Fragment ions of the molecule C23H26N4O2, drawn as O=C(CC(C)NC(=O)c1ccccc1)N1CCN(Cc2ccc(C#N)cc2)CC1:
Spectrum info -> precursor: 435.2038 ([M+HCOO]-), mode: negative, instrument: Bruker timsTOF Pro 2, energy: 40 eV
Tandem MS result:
m/z 116.050,49 [C8H6N-]  120.045,999 [C7H6NO-]  143.061,246 [C9H7N2-]  146.059,50  146.061,44 [C9H8NO-]  242.133,81.
